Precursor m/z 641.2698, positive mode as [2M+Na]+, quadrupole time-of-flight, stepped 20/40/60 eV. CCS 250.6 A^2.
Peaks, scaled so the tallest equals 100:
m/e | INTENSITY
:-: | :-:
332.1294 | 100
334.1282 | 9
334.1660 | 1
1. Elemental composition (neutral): C16H23NO3S
2. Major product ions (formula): 332.1294 C16H23NNaO3S+
